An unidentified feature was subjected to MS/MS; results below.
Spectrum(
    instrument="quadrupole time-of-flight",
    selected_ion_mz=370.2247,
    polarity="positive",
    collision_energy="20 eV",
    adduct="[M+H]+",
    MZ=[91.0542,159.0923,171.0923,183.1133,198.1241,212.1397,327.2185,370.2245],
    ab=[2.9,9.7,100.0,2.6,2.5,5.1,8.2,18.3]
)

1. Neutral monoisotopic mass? 369.2165
2. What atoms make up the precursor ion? C20H28N5O2+
3. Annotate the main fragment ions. 212.1397 C10H18N3O2+, 171.0923 C11H11N2+, 159.0923 C10H11N2+
4. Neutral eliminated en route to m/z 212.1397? C10H10N2
5. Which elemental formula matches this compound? C20H27N5O2
6. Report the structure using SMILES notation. C1COCCN1C1CCN(C(=O)NCc2cnn(Cc3ccccc3)c2)C1
